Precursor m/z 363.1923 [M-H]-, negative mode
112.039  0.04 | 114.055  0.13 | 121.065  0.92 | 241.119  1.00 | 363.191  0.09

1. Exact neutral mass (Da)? 364.1998
2. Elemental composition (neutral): C19H28N2O5
3. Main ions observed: 241.119 C11H17N2O4-; 121.065 C8H9O-; 114.055 C5H8NO2-; 112.039 C5H6NO2-
4. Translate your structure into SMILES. Cc1ccc(OCCC(=O)N2CCOC(CN(C)CC(=O)O)C2)c(C)c1
5. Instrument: Bruker timsTOF Pro 2
6. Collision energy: 20/40/60 eV combined
7. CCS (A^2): 211.7
